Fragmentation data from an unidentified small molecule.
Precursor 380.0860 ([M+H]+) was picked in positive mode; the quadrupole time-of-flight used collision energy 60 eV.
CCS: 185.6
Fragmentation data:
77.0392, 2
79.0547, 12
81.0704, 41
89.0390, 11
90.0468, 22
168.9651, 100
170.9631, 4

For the [M+H]+ case the neutral comes to 380.0860 - 1.0073 = 379.0787 Da.
Elemental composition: C18H22BrNO3, +1.1 ppm, RDBE 8.
Assigned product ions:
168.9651 C7H6Br+, loss of C11H17NO3
90.0468 C7H6+, loss of C11H17BrNO3
89.0390 C7H5+, loss of C11H18BrNO3
81.0704 C6H9+, loss of C12H14BrNO3
79.0547 C6H7+, loss of C12H16BrNO3
The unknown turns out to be 4-{[(3-bromophenyl)methyl](cyclopropyl)carbamoyl}cyclohexane-1-carboxylic acid; its formula is C18H22BrNO3 and its SMILES is C(c1cccc(Br)c1)N(C(=O)C1CCC(C(=O)O)CC1)C1CC1.
